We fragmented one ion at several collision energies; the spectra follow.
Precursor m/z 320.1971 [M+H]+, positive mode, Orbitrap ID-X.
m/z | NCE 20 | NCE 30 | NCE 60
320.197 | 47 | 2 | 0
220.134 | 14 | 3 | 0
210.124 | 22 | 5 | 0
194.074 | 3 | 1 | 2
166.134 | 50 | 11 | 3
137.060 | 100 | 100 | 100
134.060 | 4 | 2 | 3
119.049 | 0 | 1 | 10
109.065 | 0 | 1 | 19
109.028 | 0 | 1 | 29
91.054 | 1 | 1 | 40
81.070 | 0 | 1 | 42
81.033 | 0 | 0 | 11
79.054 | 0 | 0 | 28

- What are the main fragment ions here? 220.134 C13H18NO2+; 210.124 C10H16N3O2+; 166.134 C9H16N3+; 137.060 C8H9O2+; 119.049 C8H7O+; 109.065 C7H9O+; 109.028 C6H5O2+; 91.054 C7H7+
- MolecularFormula: C17H25N3O3
- Give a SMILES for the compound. C(CC)c1occc1C(=O)N1CCC(N2CCCNC2=O)CC1
